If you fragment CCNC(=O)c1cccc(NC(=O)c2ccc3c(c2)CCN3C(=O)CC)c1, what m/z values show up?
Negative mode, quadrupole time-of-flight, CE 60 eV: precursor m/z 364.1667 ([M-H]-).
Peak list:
TALL (above 30% of base peak): 116.0513	118.0301
MEDIUM (5-30%): 92.0515	118.0653	163.0876	174.0917	189.0670	306.1315
